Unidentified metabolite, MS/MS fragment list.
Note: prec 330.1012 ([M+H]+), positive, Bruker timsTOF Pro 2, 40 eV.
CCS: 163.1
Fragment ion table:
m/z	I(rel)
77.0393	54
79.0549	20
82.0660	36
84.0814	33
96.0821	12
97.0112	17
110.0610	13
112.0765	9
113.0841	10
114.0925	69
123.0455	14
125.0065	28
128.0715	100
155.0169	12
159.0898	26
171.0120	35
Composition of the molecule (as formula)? C14H19NO6S. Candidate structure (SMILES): COc1ccccc1S(=O)(=O)N1CC(C)(C)OCC1C(=O)O. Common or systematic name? 4-(2-methoxybenzenesulfonyl)-6,6-dimethylmorpholine-3-carboxylic acid.
